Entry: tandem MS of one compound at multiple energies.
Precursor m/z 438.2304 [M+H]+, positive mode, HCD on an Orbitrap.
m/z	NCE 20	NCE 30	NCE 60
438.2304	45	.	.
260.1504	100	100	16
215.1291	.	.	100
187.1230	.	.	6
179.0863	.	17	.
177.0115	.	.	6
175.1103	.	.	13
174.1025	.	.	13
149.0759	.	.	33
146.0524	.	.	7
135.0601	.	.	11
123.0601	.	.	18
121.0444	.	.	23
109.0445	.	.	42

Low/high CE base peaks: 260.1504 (C13H18N5O+) / 215.1291 (C12H15N4+).
fragments: 260.1504 C13H18N5O+; 215.1291 C12H15N4+; 179.0863 C11H12FO+; 149.0759 C10H10F+; 135.0601 C9H8F+; 123.0601 C8H8F+; 121.0444 C8H6F+; 109.0445 C7H6F+
formula: C24H28FN5O2
smiles: c1(C)c(CC(=O)NC2(c3ccc(F)cc3)CCOCC2)c(C)nn1-c1nc(C)cc(C)n1
